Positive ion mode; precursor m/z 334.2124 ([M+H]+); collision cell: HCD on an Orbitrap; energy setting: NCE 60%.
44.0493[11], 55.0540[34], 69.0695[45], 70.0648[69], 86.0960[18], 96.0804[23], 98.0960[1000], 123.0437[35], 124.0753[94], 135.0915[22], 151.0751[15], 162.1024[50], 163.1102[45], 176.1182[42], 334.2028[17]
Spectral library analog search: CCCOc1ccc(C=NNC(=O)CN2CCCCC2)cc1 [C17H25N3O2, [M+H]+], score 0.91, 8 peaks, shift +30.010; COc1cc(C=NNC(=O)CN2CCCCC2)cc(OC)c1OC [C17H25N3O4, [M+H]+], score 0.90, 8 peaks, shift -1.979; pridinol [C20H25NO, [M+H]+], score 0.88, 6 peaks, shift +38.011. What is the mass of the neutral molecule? 333.2052. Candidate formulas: C18H27N3O3 (-0.4 ppm), C12H28N7O2P (+2.7 ppm), C13H27F4N3O2 (+3.6 ppm), C18H30ClF2N (+4.9 ppm); 9 CHNOPSFCl formulas within 5 ppm. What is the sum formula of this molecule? C18H27N3O3. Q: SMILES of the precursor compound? CCOc1ccc(C=NNC(=O)CN2CCCCC2)cc1OCC.
